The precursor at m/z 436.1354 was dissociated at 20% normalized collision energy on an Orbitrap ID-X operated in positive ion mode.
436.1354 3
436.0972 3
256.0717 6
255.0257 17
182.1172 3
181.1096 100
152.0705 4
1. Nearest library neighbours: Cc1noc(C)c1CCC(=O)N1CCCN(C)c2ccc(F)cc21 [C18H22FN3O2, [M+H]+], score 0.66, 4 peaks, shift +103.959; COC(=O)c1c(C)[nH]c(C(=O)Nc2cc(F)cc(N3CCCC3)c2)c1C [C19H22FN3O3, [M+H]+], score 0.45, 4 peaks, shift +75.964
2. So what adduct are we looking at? [M+H]+
3. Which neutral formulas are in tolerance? C21H24ClFN3O2P (+0.6 ppm), C20H25N3O4S2 (-1.2 ppm), C12H24ClF2N7O4S (+3.3 ppm); 108 CHNOPSFCl formulas within 5 ppm
4. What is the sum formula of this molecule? C20H25N3O4S2
5. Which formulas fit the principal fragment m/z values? 255.0257 C10H11N2O2S2+, 182.1172 C10H16NO2+, 181.1096 C10H15NO2+, 152.0705 C8H10NO2+
6. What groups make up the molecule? aniline nitrogen, sulfonamide, benzene ring, thiophene, pyrazole
7. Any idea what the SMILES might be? CCOc1ccc(OCC)c(NS(=O)(=O)c2c(C)sc(C)c2-c2cc(C)[nH]n2)c1
8. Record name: N-(2,5-diethoxyphenyl)-2,5-dimethyl-4-(3-methyl-1H-pyrazol-5-yl)thiophene-3-sulfonamide
